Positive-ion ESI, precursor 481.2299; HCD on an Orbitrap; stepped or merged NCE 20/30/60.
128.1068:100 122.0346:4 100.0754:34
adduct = [M+H]+
neutral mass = 480.2234
formula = C23H28N8O4
fragments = 128.1068 C7H14NO+, 122.0346 C5H4N3O+, 100.0754 C5H10NO+
diagnostic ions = 100.0754 = methylene-morpholinium
class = Diazanaphthalenes / Benzodiazines
groups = methoxy; tertiary amine; benzene ring; morpholine; pyrimidine
name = Copanlisib
smiles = c1(N)ncc(C(=O)N=c2nc3c(OC)c(OCCCN4CCOCC4)ccc3c3n2CCN3)cn1
